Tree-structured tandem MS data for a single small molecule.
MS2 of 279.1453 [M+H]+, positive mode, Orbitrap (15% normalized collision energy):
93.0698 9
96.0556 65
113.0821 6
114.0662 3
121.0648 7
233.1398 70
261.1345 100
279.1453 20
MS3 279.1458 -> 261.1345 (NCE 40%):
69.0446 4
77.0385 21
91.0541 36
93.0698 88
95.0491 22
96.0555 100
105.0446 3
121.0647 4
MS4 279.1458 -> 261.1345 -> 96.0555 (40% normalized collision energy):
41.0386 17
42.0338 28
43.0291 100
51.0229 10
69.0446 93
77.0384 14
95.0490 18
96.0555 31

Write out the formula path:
C13H19N4O3+ -(H2O)-> C13H17N4O2+ -(C9H11NO2)-> C4H6N3+
Q: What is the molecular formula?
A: C13H18N4O3
Q: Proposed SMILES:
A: C1CCC12CC(C(=O)O)(C(=O)NCc1cnn(C)n1)C2
